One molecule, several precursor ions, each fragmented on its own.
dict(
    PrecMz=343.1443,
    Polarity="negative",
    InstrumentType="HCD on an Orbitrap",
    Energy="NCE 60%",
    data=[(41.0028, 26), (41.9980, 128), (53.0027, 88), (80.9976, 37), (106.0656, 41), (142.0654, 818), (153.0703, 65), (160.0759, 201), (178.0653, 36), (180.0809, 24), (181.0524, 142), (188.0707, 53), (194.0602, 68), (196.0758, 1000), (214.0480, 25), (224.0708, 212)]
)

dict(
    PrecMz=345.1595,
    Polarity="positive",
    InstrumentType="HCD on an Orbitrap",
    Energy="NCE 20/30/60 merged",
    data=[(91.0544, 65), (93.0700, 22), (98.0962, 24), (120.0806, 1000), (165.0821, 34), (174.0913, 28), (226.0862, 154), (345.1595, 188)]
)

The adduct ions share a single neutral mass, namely 344.1516 from 343.1443 as [M-H]-; 344.1522 from 345.1595 as [M+H]+.
formula	C22H20N2O2
fragments	from the [M-H]- precursor, 224.0708 C14H10NO2-, 196.0758 C13H10NO-, 181.0524 C12H7NO-, 160.0759 C10H10NO-, 142.0654 C10H8N-
smiles	Cc1ccccc1N1CC(C(=O)Nc2ccc3ccccc3c2)CC1=O
